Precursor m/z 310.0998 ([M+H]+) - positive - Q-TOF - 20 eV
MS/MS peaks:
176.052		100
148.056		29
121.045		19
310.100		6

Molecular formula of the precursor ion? C17H13FN3O2+. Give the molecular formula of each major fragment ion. 176.052 C10H7FNO+; 148.056 C9H7FN+. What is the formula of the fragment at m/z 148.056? C9H7FN+. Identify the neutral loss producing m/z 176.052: C7H6N2O. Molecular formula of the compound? C17H12FN3O2. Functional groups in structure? nitrile, benzene ring, pyridine, aryl fluoride. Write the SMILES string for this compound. Cc1ccn(Cc2coc(-c3cccc(F)c3)n2)c(=O)c1C#N.
